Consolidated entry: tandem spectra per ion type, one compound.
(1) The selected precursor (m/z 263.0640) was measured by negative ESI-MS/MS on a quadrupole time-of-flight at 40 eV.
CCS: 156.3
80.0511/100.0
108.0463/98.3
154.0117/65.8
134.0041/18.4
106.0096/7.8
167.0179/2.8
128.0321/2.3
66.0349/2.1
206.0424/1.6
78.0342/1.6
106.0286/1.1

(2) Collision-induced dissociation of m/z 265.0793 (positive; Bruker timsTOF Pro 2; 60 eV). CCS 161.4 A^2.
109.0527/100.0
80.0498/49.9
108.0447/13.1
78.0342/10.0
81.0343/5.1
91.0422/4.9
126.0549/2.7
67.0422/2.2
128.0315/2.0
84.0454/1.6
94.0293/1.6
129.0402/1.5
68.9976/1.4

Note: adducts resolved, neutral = 264.0713 from 263.0640 as [M-H]-, 264.0720 from 265.0793 as [M+H]+.
Which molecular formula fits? C13H10F2N2O2
Top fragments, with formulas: from the [M-H]- precursor, 154.0117 C7H2F2NO-, 134.0041 C7HFNO-, 106.0096 C6HFN-, 80.0511 C5H6N-
Structure, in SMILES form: c1(NC(=O)c2ccn(C)c(=O)c2)ccc(F)c(F)c1
